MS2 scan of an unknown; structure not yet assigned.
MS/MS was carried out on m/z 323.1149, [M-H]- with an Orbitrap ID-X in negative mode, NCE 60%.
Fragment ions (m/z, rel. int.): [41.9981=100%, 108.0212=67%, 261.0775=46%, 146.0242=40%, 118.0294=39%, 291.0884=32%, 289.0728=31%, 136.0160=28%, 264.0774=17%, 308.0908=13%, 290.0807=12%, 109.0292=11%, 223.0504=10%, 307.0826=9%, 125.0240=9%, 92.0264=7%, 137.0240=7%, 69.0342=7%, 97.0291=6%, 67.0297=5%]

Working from [M-H]-: M = 323.1149 + 1.0073 = 324.1222 Da.
Of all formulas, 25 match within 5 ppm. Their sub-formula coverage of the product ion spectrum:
C17H16N4O3 -0.2 ppm, 94%
C9H20N6O5S +1.8 ppm, 92%
C13H20F3N2O2P +2.2 ppm, 83%
C11H17N8O2P +3.0 ppm, 91%
C10H13FN10O2 +4.6 ppm, 76%
Of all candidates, C17H16N4O3 explains the product ions best (-0.2 ppm, RDBE 12).
Peak-by-peak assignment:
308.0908 C16H12N4O3-, loss of a methyl radical (CH3)
291.0884 C16H11N4O2-, loss of methanol (CH4O)
289.0728 C16H9N4O2-, loss of CH6O
261.0775 C15H9N4O-, loss of C2H6O2
146.0242 C8H4NO2-, loss of C9H11N3O
118.0294 C7H4NO-, loss of C10H11N3O2
41.9981 CNO-, loss of C16H15N3O2; cyanate
Record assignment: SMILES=COc1ccc(O)c(C(=O)NCc2ccc(-n3ccnc3)nc2)c1; formula=C17H16N4O3
